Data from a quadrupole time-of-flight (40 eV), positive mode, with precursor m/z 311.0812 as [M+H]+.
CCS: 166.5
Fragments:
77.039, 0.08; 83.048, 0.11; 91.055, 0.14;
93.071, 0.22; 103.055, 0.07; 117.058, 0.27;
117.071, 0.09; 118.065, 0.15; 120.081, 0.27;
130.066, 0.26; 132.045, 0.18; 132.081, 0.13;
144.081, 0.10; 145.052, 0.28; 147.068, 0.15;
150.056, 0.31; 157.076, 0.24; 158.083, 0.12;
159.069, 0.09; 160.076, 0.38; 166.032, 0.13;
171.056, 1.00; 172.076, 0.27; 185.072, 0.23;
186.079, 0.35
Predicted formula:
C12H14N4O4S
What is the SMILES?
CCc1ccc(NS(=O)(=O)c2cnnn2C)c(C(=O)O)c1
